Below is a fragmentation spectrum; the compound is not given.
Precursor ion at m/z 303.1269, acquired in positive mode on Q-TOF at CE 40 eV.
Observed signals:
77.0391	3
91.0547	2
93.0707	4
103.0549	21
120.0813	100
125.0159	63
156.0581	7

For [M+H]+ the neutral molecule weighs 303.1269 - 1.0073 = 302.1196.
formula_candidates=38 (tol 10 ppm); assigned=C17H19ClN2O; error=+3.4 ppm; rdbe=9
Key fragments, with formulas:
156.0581 C8H11ClN+, loss of C9H9NO
125.0159 C7H6Cl+, loss of C10H14N2O; chlorobenzyl
120.0813 C8H10N+, loss of C9H10ClNO; phenylalanine immonium
103.0549 C8H7+, loss of C9H13ClN2O
93.0707 C7H9+, loss of C10H11ClN2O
Proposed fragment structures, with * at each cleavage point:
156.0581 *N(C)Cc1cccc(Cl)c1
125.0159 *Cc1cccc(Cl)c1
120.0813 *C(N)Cc1ccccc1
103.0549 *C(*)Cc1ccccc1
Pretty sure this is CN(Cc1cccc(Cl)c1)C(=O)C(N)Cc1ccccc1 - formula checks out as C17H19ClN2O.
